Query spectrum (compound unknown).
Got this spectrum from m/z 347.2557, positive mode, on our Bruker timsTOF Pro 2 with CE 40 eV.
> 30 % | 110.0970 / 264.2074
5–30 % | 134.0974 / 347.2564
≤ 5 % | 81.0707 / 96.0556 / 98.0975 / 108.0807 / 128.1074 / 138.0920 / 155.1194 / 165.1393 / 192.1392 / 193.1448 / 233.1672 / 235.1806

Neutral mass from [M+H]+: 347.2557 - 1.0073 = 346.2484 Da.
With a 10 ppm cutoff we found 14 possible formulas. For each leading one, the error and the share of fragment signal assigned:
C18H30N6O +0.9 ppm, 100%
C15H31FN6O2 -2.4 ppm, 64%
C17H34N2O5 +4.8 ppm, 87%
Formula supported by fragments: C18H30N6O, +0.9 ppm, RDBE 7.
The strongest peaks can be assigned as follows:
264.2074 C15H26N3O+, loss of C3H5N3
235.1806 C14H23N2O+, loss of C4H8N4
193.1448 C10H17N4+, loss of C8H14N2O
192.1392 C12H18NO+, loss of C6H13N5
165.1393 C10H17N2+, loss of C8H14N4O
138.0920 C8H12NO+, loss of C10H19N5
128.1074 C7H14NO+, loss of C11H17N5
110.0970 C7H12N+, loss of C11H19N5O
The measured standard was N-{6-methyl-1-[(1-methyl-1H-1,2,3-triazol-5-yl)methyl]piperidin-3-yl}-1-azabicyclo[3.2.1]octane-5-carboxamide (C18H30N6O), SMILES CC1CCC(NC(=O)C23CCCN(CC2)C3)CN1Cc1cnnn1C.
